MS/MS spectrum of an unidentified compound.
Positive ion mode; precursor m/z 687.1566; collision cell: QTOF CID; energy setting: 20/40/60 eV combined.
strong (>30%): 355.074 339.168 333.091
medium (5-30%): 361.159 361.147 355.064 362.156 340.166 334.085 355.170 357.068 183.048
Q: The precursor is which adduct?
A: [2M+Na]+
Q: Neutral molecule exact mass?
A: 332.0831
Q: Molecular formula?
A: C16H16N2O4S
Q: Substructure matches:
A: lactam, methoxy, aniline nitrogen, sulfonamide, benzene ring
Q: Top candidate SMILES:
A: COc1ccccc1S(=O)(=O)Nc1ccc2c(c1)CCC(=O)N2
